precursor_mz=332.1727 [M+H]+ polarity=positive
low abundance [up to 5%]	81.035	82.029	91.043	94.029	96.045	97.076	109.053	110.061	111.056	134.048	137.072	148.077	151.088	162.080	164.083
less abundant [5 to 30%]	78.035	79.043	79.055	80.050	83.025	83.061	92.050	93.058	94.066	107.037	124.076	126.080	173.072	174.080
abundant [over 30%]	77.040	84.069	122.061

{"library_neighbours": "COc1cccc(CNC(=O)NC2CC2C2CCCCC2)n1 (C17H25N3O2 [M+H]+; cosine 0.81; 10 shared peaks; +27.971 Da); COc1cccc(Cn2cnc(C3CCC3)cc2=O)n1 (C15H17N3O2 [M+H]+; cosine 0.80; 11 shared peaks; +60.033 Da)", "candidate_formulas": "C16H21N5O3 (+3.0 ppm), C12H26FNO8 (+3.6 ppm), C11H21F4N5O2 (+6.9 ppm); 34 CHNOPSFCl formulas within 10 ppm", "formula": "C16H21N5O3", "fragments": "122.061 C7H8NO+, 84.069 C4H8N2+, 77.040 C6H5+", "smiles": "COc1cccc(CN2CCC(NC(C)=O)(c3nc(C)no3)C2)n1", "instrument": "Bruker timsTOF Pro 2", "collision_energy": "60 eV", "ccs": "177.6"}
